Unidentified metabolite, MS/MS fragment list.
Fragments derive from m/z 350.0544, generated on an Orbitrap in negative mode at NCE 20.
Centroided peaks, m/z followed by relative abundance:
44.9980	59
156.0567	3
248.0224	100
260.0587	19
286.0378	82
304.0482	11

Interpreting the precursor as [M+HCOO]- gives M = 350.0544 - 44.9982, i.e. 305.0562 Da.
Against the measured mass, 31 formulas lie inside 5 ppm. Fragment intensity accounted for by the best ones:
C12H8FN5O4 +0.5 ppm, 100%
C13H12N3O4P -1.1 ppm, 100%
C14H12ClN3O3 -1.7 ppm, 100%
C15H7N5O3 +4.3 ppm, 100%
The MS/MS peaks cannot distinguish C14H12ClN3O3 from C15H7N5O3. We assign C14H12ClN3O3 (-1.7 ppm error, RDBE 10).
Assign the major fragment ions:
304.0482 C14H11ClN3O3-, loss of formic acid from the adduct (CH2O2)
286.0378 C14H9ClN3O2-, loss of CH4O3
260.0587 C13H11ClN3O-, loss of C2H2O4
248.0224 C11H7ClN3O2-, loss of C4H6O3
Pieces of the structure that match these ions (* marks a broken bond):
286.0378 *C1CCN2C(=O)N(c3ccc(C#N)c(Cl)c3C)C(=O)C12
248.0224 *C1C(=O)N(c2ccc(C#N)c(Cl)c2C)C(=O)N1*
Identified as Cc1c(N2C(=O)C3C(O)CCN3C2=O)ccc(C#N)c1Cl (molecular formula C14H12ClN3O3).
